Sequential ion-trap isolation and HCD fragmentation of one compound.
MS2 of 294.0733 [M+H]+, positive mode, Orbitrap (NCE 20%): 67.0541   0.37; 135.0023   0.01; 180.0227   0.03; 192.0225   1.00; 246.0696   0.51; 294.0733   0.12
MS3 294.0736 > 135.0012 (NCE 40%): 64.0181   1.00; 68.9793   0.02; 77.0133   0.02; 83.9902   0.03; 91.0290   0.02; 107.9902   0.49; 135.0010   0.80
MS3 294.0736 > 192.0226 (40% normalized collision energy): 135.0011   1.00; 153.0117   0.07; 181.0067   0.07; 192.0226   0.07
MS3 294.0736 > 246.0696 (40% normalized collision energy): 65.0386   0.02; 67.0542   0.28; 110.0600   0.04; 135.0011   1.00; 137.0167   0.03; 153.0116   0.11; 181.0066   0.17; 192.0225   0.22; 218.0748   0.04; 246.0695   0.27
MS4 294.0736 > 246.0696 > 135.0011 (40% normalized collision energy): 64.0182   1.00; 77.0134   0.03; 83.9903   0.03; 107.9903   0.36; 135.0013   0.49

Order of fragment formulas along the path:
C13H16N3OS2+ -(C7H13NOS)-> C6H3N2S+
C13H16N3OS2+ -(C5H10S)-> C8H6N3OS+
C13H16N3OS2+ -(CH4S)-> C12H12N3OS+ -(C6H9NO)-> C6H3N2S+
formula	C13H15N3OS2
smiles	CSCC1CCCN1C(=O)c1ncnc2sccc12
